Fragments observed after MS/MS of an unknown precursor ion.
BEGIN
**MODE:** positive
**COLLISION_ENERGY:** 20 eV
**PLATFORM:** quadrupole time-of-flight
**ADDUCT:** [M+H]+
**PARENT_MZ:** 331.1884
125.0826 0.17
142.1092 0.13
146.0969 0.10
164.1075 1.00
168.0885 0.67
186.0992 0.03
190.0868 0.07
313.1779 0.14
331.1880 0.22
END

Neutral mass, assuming [M+H]+: 331.1884 - 1.0073 = 330.1811 Da.
How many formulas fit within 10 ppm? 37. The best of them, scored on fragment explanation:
C13H23FN6O3 -1.3 ppm, 97%
C16H22N6O2 +2.1 ppm, 100%
C14H27N4O3P -2.9 ppm, 97%
C11H23ClN10 +4.7 ppm, 94%
C13H26N6O2S -8.1 ppm, 97%
Fragment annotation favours C16H22N6O2, with a +2.1 ppm error and RDBE of 9.
Interpreting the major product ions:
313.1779 C16H21N6O+, loss of water (H2O)
168.0885 C6H10N5O+, loss of C10H13NO
164.1075 C10H14NO+, loss of C6H9N5O
142.1092 C5H12N5+, loss of C11H11NO2
125.0826 C5H9N4+, loss of C11H14N2O2
Correct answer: CN(C)c1nnc(CNC(=O)N2CCc3ccccc3C2CO)[nH]1 with formula C16H22N6O2
Heads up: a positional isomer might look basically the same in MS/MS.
